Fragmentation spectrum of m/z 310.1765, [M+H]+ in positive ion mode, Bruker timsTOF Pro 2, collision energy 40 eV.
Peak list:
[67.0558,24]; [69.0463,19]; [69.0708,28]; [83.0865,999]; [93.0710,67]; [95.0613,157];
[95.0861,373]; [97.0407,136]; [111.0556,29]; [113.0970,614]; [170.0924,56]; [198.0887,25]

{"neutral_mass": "309.1689", "precursor_ion": "C15H24N3O4+", "fragments": "113.0970 C7H13O+, 97.0407 C4H5N2O+, 95.0861 C7H11+, 95.0613 C5H7N2+, 83.0865 C6H11+", "formula": "C15H23N3O4", "rdbe": "6", "groups": "amide", "smiles": "Cc1noc(COC2CN(C(=O)C3OCCC3C(C)C)C2)n1"}
